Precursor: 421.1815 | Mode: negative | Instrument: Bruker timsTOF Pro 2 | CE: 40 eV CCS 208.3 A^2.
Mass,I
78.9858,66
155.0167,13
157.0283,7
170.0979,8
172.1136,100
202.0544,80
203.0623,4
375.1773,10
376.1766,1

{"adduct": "[M+HCOO]-", "neutral_mass": "376.1821", "candidate_formulas": "C17H27ClF2N4O (-2.3 ppm), C14H30F2N2O5S (-2.8 ppm), C20H28N2O3S (+3.3 ppm), C11H25N10O3P (-4.2 ppm), C23H24F4 (+5.0 ppm); 75 CHNOPSFCl formulas within 10 ppm", "formula": "C20H28N2O3S", "fragments": "202.0544 C8H12NO3S-, 172.1136 C12H14N-, 78.9858 CH3O2S-", "smiles": "Cc1cccc(C2=CCN(C(=O)NC3CCC(S(C)(=O)=O)CC3)CC2)c1"}
